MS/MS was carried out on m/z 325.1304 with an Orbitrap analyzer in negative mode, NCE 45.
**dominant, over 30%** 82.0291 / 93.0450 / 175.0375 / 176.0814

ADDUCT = [M-H]-
FORMULA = C17H18N4O3
GROUPS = amide; methoxy; urea; benzene ring; pyridine
SMILES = COc1ccccc1N1CCN(CC(=O)Nc2cccnc2)C1=O
